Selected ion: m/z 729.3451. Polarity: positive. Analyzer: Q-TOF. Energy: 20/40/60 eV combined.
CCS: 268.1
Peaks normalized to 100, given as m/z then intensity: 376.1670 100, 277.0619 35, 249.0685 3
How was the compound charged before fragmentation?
[2M+Na]+
Provide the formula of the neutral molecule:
C17H27N3O3S
Annotate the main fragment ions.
277.0619 C11H14N2NaO3S+
Structural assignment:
Cc1cc(C)c(NC(=O)CNS(=O)(=O)N2CCC(C)CC2)c(C)c1
